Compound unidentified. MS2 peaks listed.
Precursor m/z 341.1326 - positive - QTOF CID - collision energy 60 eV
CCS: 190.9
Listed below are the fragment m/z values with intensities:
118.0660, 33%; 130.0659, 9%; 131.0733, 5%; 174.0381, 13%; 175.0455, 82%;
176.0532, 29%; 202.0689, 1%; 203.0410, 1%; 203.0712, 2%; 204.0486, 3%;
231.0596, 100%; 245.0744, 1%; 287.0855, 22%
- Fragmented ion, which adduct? [M+H]+
- Enter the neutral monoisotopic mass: 340.1245
- Calculated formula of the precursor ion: C19H21N2O2S+
- Assignment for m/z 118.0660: C8H8N+
- Formula: C19H20N2O2S
- Calc. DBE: 11
- Detected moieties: amide; pyridine; pyrrolidine; thiophene
- Proposed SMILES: Cc1cnccc1-c1ccc(C(=O)N2CCC3(CC=CCO3)C2)s1
